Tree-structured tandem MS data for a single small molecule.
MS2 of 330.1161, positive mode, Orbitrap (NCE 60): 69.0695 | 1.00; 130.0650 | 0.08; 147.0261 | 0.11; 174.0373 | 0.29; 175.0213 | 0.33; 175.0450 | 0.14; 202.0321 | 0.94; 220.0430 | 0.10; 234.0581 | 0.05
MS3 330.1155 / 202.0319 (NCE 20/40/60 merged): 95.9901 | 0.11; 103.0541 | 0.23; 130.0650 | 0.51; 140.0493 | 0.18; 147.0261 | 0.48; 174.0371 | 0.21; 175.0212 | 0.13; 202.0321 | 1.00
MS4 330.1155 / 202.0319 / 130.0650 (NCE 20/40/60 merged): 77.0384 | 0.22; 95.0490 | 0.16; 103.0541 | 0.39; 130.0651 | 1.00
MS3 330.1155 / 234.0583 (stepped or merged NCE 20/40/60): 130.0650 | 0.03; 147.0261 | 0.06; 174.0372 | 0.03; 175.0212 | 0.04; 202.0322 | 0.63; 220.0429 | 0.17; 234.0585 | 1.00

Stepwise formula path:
C18H20NO3S+, minus C7H12O2 gives C11H8NOS+
C18H20NO3S+, minus C6H8O gives C12H12NO2S+
- Which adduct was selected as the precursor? [M+H]+
- Provide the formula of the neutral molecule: C18H19NO3S
- Molecular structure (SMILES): COC(=O)c1cc(-c2ccccc2)sc1NC(=O)C1CCCC1
